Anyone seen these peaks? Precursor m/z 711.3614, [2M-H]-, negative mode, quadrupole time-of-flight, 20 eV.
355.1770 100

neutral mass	356.1848
formula	C19H24N4O3
fragments	355.1770 C19H23N4O3-
